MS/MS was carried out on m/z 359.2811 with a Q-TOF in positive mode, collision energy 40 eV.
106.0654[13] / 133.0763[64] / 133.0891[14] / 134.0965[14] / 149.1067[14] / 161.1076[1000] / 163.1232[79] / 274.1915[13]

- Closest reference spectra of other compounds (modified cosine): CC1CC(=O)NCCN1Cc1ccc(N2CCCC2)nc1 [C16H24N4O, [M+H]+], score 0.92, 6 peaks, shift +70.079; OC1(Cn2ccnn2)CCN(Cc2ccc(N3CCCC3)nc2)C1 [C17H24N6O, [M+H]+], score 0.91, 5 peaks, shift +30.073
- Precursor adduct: [M+H]+
- Deduce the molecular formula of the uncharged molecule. C21H34N4O
- In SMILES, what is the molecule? c1(N2CCCC2)ccc(CNC2CC3(CC2O)CN(C)C3C(C)C)cn1
- Known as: (6R,7R)-2-methyl-1-(propan-2-yl)-7-({[6-(pyrrolidin-1-yl)pyridin-3-yl]methyl}amino)-2-azaspiro[3.4]octan-6-ol
